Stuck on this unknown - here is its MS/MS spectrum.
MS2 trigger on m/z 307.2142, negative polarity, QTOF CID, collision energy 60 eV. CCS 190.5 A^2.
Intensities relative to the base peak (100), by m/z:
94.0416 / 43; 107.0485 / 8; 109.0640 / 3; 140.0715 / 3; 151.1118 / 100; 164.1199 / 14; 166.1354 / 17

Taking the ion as [M-H]-, the neutral mass is 307.2142 + 1.0073 = 308.2215 Da.
11 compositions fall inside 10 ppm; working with C16H28N4O2 (+0.8 ppm; RDBE 5).
Observed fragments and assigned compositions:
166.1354 C9H16N3-, loss of C7H11NO2
164.1199 C9H14N3-, loss of C7H13NO2
140.0715 C7H10NO2-, loss of C9H17N3
94.0416 C4H4N3-, loss of C12H23NO2
Here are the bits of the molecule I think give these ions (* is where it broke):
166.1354 *Nc1cc(CC(C)(C)C)nn1C
164.1199 *Nc1cc(CC(C)(C)C)nn1C
140.0715 *C(=O)CNC(=O)C(C)(C)C
94.0416 *Nc1cc(*)nn1C
The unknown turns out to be N-({[3-(2,2-dimethylpropyl)-1-methyl-1H-pyrazol-5-yl]carbamoyl}methyl)-2,2-dimethylpropanamide; its formula is C16H28N4O2 and its SMILES is Cn1nc(CC(C)(C)C)cc1NC(=O)CNC(=O)C(C)(C)C.
